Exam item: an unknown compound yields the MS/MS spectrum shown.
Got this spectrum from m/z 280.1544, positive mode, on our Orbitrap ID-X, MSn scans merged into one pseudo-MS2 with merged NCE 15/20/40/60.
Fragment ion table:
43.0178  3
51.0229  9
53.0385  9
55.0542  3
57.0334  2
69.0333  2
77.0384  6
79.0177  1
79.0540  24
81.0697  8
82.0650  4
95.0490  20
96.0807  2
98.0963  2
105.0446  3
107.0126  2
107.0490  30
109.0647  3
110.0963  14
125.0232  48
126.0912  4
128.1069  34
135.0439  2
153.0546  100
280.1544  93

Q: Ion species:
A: [M+H]+
Q: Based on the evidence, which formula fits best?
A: C15H21NO4
Q: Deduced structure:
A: CCc1oc(C(=O)O)cc1CN1CCCC2OCCC21
